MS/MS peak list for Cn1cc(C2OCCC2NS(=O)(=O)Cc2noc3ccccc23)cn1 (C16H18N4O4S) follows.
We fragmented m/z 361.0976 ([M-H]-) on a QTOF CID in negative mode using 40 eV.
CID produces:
High [> 30 %]: m/z 118.0306 [C7H4NO-]
Mid [5–30 %]: m/z 134.0615 [C8H8NO-]; 93.0352; 63.9631 [O2S-]
Low [≤ 5 %]: m/z 106.0428
CCS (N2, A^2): 180.9
